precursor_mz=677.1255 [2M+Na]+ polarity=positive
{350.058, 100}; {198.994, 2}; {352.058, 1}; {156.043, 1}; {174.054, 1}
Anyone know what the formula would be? C16H13N3O3S. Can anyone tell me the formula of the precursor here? C32H26N6NaO6S2+. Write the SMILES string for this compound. COc1ccc(C(=O)NC(=O)CSc2cc(C#N)ccn2)cc1. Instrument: Bruker timsTOF Pro 2. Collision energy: 40 eV. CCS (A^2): 272.5.
